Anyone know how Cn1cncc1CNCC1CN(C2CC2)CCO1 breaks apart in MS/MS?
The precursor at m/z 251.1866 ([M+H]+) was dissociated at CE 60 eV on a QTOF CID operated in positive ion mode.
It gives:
95.062:100[C5H7N2+] 83.062:55[C4H7N2+] 85.054:9[C4H7NO+] 126.093:8[C7H12NO+] 96.081:5[C6H10N+] 96.059:2[C6H8O+] 98.060:2[C5H8NO+] 109.078:2
CCS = 260.1
